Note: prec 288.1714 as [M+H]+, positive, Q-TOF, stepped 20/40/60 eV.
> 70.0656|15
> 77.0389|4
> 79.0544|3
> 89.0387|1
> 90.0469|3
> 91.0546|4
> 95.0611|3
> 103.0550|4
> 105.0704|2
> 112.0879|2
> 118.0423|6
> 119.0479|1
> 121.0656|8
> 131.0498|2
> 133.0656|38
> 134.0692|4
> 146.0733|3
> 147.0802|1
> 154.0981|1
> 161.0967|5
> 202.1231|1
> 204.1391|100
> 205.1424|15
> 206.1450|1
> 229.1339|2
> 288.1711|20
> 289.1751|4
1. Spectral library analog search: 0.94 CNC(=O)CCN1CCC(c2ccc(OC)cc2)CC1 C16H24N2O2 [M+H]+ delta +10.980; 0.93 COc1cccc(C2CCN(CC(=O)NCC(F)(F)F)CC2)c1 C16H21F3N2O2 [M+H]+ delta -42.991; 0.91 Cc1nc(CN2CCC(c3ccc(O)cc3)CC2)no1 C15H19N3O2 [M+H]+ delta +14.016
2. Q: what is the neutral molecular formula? C16H21N3O2
3. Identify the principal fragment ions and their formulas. 204.1391 C13H18NO+, 161.0967 C11H13O+, 133.0656 C9H9O+, 121.0656 C8H9O+, 118.0423 C6H4N3+, 103.0550 C8H7+, 91.0546 C7H7+, 70.0656 C4H8N+
4. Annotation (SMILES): COc1ccc(C2CCN(Cc3noc(C)n3)CC2)cc1
